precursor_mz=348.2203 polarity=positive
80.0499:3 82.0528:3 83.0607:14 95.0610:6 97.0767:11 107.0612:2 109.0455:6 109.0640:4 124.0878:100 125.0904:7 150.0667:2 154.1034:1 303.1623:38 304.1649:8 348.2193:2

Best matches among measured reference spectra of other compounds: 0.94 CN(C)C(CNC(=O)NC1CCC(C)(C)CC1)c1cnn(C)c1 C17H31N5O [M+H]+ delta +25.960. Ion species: [M+H]+. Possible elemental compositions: C17H33NO4S (0.0 ppm), C18H26FN5O (+2.5 ppm), C18H29N5S (-3.9 ppm), C21H25N5 (+5.8 ppm), C17H30FNO5 (+6.4 ppm); 18 CHNOPSFCl formulas within 10 ppm. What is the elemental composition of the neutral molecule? C18H26FN5O. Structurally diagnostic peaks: 109.0455 = fluorobenzyl. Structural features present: tertiary amine, urea, benzene ring, pyrazole, aryl fluoride. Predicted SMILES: CN(C)C(CNC(=O)NCCCc1cccc(F)c1)c1cnn(C)c1. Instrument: Bruker timsTOF Pro 2. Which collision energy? 20/40/60 eV combined. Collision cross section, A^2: 182.3.
